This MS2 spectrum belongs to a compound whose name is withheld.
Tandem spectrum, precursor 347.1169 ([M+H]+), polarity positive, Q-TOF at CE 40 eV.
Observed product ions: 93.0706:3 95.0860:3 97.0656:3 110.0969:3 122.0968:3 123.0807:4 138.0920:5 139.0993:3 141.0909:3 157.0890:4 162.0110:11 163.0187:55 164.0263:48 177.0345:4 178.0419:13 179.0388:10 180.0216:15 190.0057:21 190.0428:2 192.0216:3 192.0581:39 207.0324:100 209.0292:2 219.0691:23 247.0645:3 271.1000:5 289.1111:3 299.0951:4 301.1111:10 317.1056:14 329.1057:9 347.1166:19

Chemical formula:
C18H19ClN2O3
Which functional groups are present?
amide; benzene ring; pyridine; aryl chloride
Structural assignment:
O=C(NC1CCOC12CCOCC2)c1ccnc2cc(Cl)ccc12
